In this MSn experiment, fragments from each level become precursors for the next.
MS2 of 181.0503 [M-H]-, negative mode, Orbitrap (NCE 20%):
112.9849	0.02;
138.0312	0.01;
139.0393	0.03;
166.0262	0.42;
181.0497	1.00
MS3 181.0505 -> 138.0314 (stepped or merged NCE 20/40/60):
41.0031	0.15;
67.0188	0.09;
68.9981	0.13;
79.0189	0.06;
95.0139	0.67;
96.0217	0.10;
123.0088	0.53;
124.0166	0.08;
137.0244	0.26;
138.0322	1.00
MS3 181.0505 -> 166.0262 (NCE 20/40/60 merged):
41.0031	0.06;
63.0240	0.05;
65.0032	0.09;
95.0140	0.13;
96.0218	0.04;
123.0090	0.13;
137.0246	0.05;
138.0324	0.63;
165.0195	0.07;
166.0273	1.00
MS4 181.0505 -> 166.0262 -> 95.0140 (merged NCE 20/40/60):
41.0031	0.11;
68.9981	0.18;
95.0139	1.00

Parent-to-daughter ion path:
C9H9O4- -(C2H3O)-> C7H6O3-
C9H9O4- -(CH3)-> C8H6O4- -(C3H3O2)-> C5H3O2-
{"formula": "C9H10O4", "name": "1-(2,4-Dihydroxy-6-methoxyphenyl)ethan-1-one", "smiles": "Oc1cc(O)c(C(C)=O)c(OC)c1", "main_family": "Asteraceae"}
